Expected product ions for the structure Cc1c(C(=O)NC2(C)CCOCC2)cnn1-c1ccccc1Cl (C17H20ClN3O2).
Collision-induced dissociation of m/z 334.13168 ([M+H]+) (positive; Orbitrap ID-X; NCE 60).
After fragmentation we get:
peak_mz: 219.03194 193.05258 191.03694 184.06310 167.03697 164.02603 156.06799 155.06020 152.02605 150.01041 131.07285 81.06977
RA: 100 19 6 14 4 9 11 11 33 12 5 4
